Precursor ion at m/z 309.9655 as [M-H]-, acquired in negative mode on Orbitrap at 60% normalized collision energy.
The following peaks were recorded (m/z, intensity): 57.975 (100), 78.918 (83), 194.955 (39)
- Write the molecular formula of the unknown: C11H10BrN3OS
- Label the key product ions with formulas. 78.918 Br-; 57.975 CNS-
- SMILES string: CC1SC(NN=Cc2cccc(Br)c2)=NC1=O
